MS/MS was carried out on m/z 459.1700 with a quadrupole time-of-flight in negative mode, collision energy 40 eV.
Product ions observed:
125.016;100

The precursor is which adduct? [M+HCOO]-
Q: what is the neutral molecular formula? C23H27ClN2O3
Assign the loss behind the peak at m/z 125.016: C17H22N2O5
What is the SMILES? O=C(NC(Cc1ccccc1Cl)c1ccccc1)N1CCOC2(CCOCC2)C1
